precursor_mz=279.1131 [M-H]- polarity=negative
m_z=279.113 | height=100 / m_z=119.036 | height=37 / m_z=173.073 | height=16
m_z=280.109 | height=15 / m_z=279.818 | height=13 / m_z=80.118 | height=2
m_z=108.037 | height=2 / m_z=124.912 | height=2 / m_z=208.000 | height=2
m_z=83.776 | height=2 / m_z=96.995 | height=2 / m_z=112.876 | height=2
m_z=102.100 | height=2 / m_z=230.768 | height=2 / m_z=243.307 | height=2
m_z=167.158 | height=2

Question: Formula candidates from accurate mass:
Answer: C17H16N2O2 (-2.9 ppm), C15H21O3P (-8.8 ppm), C12H22ClFN2S (+9.8 ppm); 24 CHNOPSFCl formulas within 10 ppm
Question: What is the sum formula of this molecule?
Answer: C17H16N2O2
Question: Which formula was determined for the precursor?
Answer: C17H15N2O2-
Question: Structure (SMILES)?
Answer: CN(Cc1cccc(O)c1)C(=O)c1cccc2[nH]ccc12
Question: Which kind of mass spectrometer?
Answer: Bruker timsTOF Pro 2
Question: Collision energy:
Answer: 20/40/60 eV combined
Question: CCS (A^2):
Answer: 168.4
